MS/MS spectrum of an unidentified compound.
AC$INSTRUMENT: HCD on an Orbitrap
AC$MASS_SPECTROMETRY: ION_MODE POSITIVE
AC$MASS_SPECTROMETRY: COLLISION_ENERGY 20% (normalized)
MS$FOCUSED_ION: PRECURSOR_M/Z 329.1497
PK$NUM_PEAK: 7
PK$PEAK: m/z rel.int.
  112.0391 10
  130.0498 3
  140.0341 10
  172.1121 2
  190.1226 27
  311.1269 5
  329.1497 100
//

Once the [M+H]+ adduct is accounted for, M = 329.1497 - 1.0073 = 328.1424 Da.
Formula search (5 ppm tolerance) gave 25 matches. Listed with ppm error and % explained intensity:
C18H20N2O4 +0.4 ppm, 91%
C15H21FN2O5 -3.1 ppm, 91%
C12H21N6O3P +3.5 ppm, 91%
Equal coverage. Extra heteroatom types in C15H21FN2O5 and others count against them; C18H20N2O4 stands (+0.4 ppm, RDBE 10).
Peak-by-peak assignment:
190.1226 C12H16NO+, loss of C6H5NO3
140.0341 C6H6NO3+, loss of C12H15NO
130.0498 C5H8NO3+, loss of C13H13NO
112.0391 C5H6NO2+, loss of C13H15NO2
Likely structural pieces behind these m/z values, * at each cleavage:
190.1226 *Oc1ccc2c(c1)C(C)=CC(C)(C)N2
140.0341 *C(=O)CN1C(=O)CCC1=O
112.0391 *CN1C(=O)CCC1=O
The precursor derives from (2,2,4-trimethyl-1H-quinolin-6-yl) 2-(2,5-dioxopyrrolidin-1-yl)acetate (C18H20N2O4), SMILES CC1=CC(C)(C)Nc2ccc(OC(=O)CN3C(=O)CCC3=O)cc21.
